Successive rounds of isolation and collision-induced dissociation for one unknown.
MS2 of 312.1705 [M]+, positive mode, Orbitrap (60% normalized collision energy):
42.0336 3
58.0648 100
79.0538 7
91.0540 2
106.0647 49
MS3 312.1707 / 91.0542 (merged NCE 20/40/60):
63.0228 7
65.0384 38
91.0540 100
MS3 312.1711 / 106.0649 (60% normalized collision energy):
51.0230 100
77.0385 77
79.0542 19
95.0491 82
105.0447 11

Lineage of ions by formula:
C18H22N3O2+, minus C11H14N2O2 gives C7H8N+
Which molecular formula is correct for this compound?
C18H22N3O2+
What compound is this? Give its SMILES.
C[N+](C)(CC(=O)Nc1ccccc1)CC(=O)Nc1ccccc1
Assigned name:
Carcainium
